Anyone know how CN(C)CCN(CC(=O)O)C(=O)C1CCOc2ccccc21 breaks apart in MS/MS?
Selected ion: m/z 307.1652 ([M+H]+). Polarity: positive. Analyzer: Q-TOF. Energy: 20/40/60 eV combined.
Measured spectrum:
tall (30-100%) | 262.109
medium (5-30%) | 105.070; 130.050; 133.065; 307.166
short (0-5%) | 77.039; 79.055; 103.055
Ion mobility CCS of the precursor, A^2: 167.9
